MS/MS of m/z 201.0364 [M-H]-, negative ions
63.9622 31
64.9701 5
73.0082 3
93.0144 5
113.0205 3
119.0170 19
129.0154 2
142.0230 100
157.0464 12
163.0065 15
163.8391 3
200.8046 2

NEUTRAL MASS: 202.0442
FORMULA: C9H8F2O3
FRAGMENTS: 157.0464 C8H7F2O-; 142.0230 C7H4F2O-; 93.0144 C6H2F-
SMILES: c1c(F)cc(F)cc1C(OC)C(=O)O
INSTRUMENT: Orbitrap ID-X, MSn scans merged into one pseudo-MS2
COLLISION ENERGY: merged NCE 15/20/40/60
